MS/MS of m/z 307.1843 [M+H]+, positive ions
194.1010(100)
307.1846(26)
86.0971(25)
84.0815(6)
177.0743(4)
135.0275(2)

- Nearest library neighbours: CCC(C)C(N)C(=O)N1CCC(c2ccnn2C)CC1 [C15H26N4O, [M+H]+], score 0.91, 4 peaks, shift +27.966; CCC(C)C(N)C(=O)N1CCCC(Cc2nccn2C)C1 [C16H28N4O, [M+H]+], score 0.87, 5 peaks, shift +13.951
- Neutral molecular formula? C17H26N2OS
- Structure, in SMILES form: CC(C)(C)C(N)C(=O)N1CCC(CSc2ccccc2)C1
- Instrument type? Bruker timsTOF Pro 2
- Collision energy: stepped 20/40/60 eV
- Collision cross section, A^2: 168.3
